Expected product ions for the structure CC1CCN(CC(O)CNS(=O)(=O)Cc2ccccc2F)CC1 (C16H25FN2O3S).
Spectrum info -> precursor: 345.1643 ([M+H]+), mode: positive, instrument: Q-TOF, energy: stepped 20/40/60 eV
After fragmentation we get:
strong (>30%): 109.0451 345.1649
medium (5-30%): 83.0291 112.1124 138.1279
weak (<5%): 126.1279 142.1231 156.1386
Ion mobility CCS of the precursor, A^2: 175.6
